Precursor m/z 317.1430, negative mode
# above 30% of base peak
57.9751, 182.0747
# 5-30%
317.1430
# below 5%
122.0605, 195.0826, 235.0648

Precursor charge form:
[M-H]-
Formula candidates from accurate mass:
C18H23ClN2O (+1.2 ppm), C16H22N4OS (-3.6 ppm), C17H28Cl2O (-4.5 ppm); 18 CHNOPSFCl formulas within 5 ppm
Formula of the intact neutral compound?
C16H22N4OS
Rings/DBs:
8
Key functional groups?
methoxy; aniline nitrogen; benzene ring
Resolved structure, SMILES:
COc1cccc(NCc2n[nH]c(=S)n2C2CCCCC2)c1
MS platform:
Orbitrap ID-X
CE:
NCE 30
